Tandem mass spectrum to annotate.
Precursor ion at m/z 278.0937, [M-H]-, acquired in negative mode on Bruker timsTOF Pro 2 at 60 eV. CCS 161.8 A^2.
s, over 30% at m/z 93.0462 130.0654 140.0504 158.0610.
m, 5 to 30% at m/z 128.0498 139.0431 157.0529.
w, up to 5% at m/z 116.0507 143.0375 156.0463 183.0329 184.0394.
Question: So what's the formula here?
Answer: C16H13N3O2
Question: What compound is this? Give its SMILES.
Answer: n1ccc(NC(=O)c2c(O)nc3ccccc3c2C)cc1
